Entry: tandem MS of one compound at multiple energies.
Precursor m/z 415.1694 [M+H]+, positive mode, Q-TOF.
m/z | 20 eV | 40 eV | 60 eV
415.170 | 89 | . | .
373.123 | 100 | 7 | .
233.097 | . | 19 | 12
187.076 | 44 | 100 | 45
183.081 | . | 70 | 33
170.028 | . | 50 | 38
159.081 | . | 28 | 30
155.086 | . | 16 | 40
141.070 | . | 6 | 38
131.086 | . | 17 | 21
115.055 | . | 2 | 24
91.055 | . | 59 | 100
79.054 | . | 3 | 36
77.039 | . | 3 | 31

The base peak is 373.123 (C19H21N2O4S+) when the collision energy is low and 91.055 (C7H7+) when it is high.
FRAGMENTS: 373.123 C19H21N2O4S+, 187.076 C12H11O2+, 183.081 C13H11O+, 170.028 C7H8NO2S+, 159.081 C11H11O+, 155.086 C12H11+, 141.070 C11H9+, 131.086 C10H11+
FORMULA: C22H26N2O4S
SMILES: CC(C)c1ccc2c(c1)C1(CCO2)CC1C(=O)NCc1cccc(S(N)(=O)=O)c1
